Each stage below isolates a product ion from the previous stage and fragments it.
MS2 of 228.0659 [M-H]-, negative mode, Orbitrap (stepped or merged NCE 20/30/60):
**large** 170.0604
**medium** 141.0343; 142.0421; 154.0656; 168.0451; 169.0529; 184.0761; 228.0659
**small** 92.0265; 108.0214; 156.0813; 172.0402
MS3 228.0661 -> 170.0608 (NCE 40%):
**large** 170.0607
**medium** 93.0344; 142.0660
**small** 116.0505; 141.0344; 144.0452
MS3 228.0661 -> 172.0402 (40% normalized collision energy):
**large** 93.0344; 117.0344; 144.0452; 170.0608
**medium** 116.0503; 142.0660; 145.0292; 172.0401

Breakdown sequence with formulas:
C13H10NO3- -(C2H2O2)-> C11H8NO-
C13H10NO3- -(C3H4O)-> C10H6NO2-
{"formula": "C13H11NO3", "smiles": "COc1ccc(-c2cncc(C(=O)O)c2)cc1"}
